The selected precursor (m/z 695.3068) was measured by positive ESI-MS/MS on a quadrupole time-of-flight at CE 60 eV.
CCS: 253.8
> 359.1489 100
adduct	[2M+Na]+
neutral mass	336.1586
formula	C19H20N4O2
fragments	359.1489 C19H20N4NaO2+
